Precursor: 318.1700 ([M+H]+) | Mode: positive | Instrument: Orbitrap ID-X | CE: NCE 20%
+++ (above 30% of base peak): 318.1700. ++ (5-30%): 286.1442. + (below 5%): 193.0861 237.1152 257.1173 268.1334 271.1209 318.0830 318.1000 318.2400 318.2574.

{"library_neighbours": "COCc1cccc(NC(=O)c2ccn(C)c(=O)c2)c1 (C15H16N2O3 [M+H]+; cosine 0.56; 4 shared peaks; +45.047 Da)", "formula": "C18H23NO4", "class": "Organoheterocyclic compounds > Quinolines and derivatives > Benzoquinolines", "name": "Galanthine", "smiles": "COc1cc2c(cc1OC)C1C(O)C(OC)C=C3CCN(C2)C31"}
